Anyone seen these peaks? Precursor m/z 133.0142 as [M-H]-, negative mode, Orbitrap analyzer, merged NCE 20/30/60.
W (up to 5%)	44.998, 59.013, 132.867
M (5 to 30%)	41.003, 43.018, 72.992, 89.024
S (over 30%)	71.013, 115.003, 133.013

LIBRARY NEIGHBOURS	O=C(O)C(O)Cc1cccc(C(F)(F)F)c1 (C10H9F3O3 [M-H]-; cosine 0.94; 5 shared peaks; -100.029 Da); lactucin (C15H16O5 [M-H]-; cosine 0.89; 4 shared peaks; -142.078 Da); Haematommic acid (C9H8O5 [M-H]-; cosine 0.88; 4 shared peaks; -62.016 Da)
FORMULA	C4H6O5
DIAGNOSTIC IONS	59.013 = acetate or sugar cross-ring ion
NAME	malic acid
SMILES	O=C(O)CC(O)C(=O)O
REPORTED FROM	Vaccinium macrocarpon, Caenorhabditis elegans, Rheum rhabarbarum, among others
